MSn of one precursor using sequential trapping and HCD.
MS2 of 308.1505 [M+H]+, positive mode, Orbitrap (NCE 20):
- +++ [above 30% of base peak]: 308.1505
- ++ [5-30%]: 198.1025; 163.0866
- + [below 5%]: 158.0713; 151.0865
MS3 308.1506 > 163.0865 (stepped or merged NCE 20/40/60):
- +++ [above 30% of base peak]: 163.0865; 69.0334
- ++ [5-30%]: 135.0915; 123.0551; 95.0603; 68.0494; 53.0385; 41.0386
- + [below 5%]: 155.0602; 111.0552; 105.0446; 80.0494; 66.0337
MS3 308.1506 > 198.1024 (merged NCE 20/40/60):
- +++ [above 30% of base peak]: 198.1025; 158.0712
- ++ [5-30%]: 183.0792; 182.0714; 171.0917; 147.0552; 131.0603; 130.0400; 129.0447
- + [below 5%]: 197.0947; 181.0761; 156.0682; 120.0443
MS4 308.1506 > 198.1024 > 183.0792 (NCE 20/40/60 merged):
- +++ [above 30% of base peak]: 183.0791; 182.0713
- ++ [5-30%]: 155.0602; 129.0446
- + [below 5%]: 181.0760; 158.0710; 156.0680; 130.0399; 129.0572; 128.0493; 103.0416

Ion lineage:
C17H18N5O+ -(C8H7N3)-> C9H11N2O+
C17H18N5O+ -(C5H6N2O)-> C12H12N3+ -(CH3)-> C11H9N3+
Which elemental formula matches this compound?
C17H17N5O
Please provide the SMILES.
c12ccccc1ncc(N1CC(Cn3nc(C)ccc3=O)C1)n2
